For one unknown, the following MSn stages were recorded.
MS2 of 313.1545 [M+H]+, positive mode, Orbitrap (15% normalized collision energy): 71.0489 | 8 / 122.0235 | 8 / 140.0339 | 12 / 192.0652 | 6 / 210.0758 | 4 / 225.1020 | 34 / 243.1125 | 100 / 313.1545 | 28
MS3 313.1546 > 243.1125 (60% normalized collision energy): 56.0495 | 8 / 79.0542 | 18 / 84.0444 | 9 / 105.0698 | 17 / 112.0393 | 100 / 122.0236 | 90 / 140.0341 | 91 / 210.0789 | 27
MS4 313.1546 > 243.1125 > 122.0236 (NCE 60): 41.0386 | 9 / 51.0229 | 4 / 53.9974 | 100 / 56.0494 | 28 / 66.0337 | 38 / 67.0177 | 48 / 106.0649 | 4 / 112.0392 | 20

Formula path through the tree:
C18H21N2O3+ -(C4H6O)-> C14H15N2O2+ -(C8H11N)-> C6H4NO2+
formula: C18H20N2O3
smiles: Cc1ccc(NC(=O)c2cccnc2OC2CCOC2)cc1C
name: N-(3,4-dimethylphenyl)-2-(oxolan-3-yloxy)pyridine-3-carboxamide
